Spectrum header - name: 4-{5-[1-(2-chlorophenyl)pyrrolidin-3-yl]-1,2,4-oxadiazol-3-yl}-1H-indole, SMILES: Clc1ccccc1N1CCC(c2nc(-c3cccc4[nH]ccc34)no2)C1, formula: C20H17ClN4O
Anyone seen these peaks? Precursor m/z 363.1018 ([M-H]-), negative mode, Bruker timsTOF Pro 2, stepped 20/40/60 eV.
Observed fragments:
strong (>30%): 155.049 156.057 [C9H6N3-] 363.103 [C20H16ClN4O-]
medium (5-30%): 248.060 [C12H11ClN3O-]
